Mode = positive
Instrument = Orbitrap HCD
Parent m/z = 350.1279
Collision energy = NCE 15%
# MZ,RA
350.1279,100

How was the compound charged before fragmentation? [M+H]+. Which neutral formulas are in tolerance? C15H19N5O3S (-0.7 ppm), C9H18F3N5O6 (-0.8 ppm), C8H25ClN7O2PS (-3.0 ppm), C10H22F3N5OS2 (-3.3 ppm); 39 CHNOPSFCl formulas within 5 ppm. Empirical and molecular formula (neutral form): C15H19N5O3S.
